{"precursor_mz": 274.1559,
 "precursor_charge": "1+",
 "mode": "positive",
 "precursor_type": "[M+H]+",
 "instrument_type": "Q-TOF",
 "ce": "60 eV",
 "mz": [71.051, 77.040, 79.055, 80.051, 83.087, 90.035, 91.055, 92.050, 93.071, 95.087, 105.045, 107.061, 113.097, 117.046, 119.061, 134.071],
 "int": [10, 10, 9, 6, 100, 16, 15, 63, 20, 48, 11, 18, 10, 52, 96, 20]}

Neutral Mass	273.1477
Precursor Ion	C15H20N3O2+
Fragments	119.061 C7H7N2+, 117.046 C7H5N2+, 95.087 C7H11+, 92.050 C6H6N+, 83.087 C6H11+
Formula	C15H19N3O2
Rdbe	8
Groups	pyridine
Smiles	Cc1cccnc1-c1noc(C2OCCC2C(C)C)n1
Name	3-methyl-2-{5-[(2S,3S)-3-(propan-2-yl)oxolan-2-yl]-1,2,4-oxadiazol-3-yl}pyridine
